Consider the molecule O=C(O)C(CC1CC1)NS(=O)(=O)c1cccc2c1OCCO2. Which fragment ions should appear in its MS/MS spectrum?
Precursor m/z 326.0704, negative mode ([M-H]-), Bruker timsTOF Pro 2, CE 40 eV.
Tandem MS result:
big peaks (above 30% of base peak): 135.0452 [C8H7O2-] | mid-size peaks (5-30%): 199.0062 [C8H7O4S-],214.0174 [C8H8NO4S-] | small peaks (below 5%): 92.0261 [C6H4O-],122.0250,188.0019 [C6H6NO4S-]
